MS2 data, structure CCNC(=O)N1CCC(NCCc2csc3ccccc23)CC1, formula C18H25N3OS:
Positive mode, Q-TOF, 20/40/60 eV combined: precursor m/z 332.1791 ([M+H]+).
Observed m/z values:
(70.066 27%) "C4H8N+"
(82.065 28%) "C5H8N+"
(84.081 85%) "C5H10N+"
(113.108 35%) "C6H13N2+"
(128.063 22%)
(133.102 47%)
(139.087 22%) "C7H11N2O+"
(155.118 20%) "C8H15N2O+"
(161.042 33%) "C10H9S+"
(184.145 33%) "C9H18N3O+"
(287.121 28%) "C16H19N2OS+"
(332.179 100%) "C18H26N3OS+"
Ion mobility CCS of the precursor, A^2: 177.4
